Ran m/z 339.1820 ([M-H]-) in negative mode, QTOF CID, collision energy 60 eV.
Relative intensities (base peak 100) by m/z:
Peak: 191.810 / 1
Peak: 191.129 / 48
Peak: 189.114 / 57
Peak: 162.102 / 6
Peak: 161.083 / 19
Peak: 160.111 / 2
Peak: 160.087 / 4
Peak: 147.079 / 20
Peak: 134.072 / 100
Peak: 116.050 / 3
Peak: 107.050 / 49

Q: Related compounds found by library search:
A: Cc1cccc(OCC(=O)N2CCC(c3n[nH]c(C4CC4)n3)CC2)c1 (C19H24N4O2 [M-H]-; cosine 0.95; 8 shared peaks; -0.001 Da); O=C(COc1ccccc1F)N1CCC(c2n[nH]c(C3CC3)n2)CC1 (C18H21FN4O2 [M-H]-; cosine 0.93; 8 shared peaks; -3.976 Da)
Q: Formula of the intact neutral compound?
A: C19H24N4O2
Q: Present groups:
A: amide, benzene ring, piperidine
Q: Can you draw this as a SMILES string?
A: Cc1ccccc1OCC(=O)N1CCC(c2n[nH]c(C3CC3)n2)CC1
